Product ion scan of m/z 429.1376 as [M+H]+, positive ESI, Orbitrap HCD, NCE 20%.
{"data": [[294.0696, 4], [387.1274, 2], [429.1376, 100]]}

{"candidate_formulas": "C24H20N4O2S (-0.9 ppm), C15H26ClFN4O5S (+1.6 ppm), C19H23F2N2O5P (-2.2 ppm), C19H24O11 (-3.6 ppm), C21H22Cl2N6 (+4.7 ppm); 120 CHNOPSFCl formulas within 5 ppm", "formula": "C24H20N4O2S", "fragments": "294.0696 C16H12N3OS+", "smiles": "CC(=O)Nc1ccc(C(=O)CSc2nnc(-c3ccccc3)n2-c2ccccc2)cc1"}
